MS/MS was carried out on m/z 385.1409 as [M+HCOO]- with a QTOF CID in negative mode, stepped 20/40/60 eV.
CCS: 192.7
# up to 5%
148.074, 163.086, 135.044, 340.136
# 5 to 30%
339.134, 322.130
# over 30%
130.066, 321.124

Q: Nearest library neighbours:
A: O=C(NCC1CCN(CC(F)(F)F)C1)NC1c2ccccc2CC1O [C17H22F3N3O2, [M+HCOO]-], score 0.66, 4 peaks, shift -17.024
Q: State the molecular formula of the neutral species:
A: C19H20N2O4
Q: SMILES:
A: O=C(NCCc1ccc2c(c1)OCO2)NC1c2ccccc2CC1O
Q: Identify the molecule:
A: 1-[2-(1,3-dioxaindan-5-yl)ethyl]-3-[(1S,2R)-2-hydroxy-2,3-dihydro-1H-inden-1-yl]urea
